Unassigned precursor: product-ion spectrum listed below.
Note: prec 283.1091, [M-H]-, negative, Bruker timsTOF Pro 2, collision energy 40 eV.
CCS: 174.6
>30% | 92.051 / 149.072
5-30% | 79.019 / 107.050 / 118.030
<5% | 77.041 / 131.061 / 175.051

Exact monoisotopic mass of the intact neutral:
284.1161
What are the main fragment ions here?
149.072 C8H9N2O-; 107.050 C7H7O-; 92.051 C6H6N-
Fragment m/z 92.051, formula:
C6H6N-
Which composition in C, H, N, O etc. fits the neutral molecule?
C16H16N2O3
Rings/DBs:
10
Moieties:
amide; benzene ring; furan
Elucidated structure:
CNC(=O)c1ccc(NC(=O)c2ccoc2C2CC2)cc1
What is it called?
2-cyclopropyl-N-[4-(methylcarbamoyl)phenyl]furan-3-carboxamide
